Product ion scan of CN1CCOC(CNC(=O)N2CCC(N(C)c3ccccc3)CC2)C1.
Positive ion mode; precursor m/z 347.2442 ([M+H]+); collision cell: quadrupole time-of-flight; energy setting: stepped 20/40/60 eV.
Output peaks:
72.081 = 0.02 [C4H10N+];
84.081 = 0.10 [C5H10N+];
88.076 = 0.03 [C4H10NO+];
108.081 = 0.02 [C7H10N+];
112.076 = 0.22 [C6H10NO+];
114.092 = 0.05 [C6H12NO+];
132.081 = 0.03 [C9H10N+];
146.097 = 0.02 [C10H12N+];
157.098 = 1.00 [C7H13N2O2+];
189.102 = 0.06 [C11H13N2O+];
191.155 = 0.31 [C12H19N2+];
347.245 = 0.10 [C19H31N4O2+]
CCS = 188.6
